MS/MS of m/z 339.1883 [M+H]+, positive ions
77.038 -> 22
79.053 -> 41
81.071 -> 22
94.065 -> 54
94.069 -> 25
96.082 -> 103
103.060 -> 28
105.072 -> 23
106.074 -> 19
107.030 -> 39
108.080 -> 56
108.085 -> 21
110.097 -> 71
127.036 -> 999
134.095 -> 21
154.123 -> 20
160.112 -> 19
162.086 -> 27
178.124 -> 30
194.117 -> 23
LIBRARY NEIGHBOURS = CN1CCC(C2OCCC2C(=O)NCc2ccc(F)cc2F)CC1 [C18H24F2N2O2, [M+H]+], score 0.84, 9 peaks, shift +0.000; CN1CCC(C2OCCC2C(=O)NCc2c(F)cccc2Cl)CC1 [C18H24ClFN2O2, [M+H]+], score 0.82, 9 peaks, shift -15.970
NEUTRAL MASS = 338.1806
FORMULA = C18H24F2N2O2
FRAGMENTS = 127.036 C7H5F2+, 110.097 C7H12N+, 108.080 C7H10N+, 96.082 C6H10N+, 94.065 C6H8N+, 79.053 C6H7+
DIAGNOSTIC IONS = 77.038 = phenyl
GROUPS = amide; tertiary amine; benzene ring; piperidine; aryl fluoride
SMILES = CN1CCC(C2OCCC2C(=O)NCc2cc(F)ccc2F)CC1
NAME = (2R,3S)-N-[(2,5-difluorophenyl)methyl]-2-(1-methylpiperidin-4-yl)oxolane-3-carboxamide
INSTRUMENT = Bruker timsTOF Pro 2
COLLISION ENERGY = 60 eV
CCS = 176.0
